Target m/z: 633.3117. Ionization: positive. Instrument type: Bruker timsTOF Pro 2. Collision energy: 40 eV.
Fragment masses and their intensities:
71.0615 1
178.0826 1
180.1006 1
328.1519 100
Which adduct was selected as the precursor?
[2M+Na]+
MolecularFormula:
C17H23NO4
Contained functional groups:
ester; amide; benzene ring; piperidine
Compound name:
ethyl 1-(2-phenoxypropanoyl)piperidine-3-carboxylate
Tentative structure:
CCOC(=O)C1CCCN(C(=O)C(C)Oc2ccccc2)C1
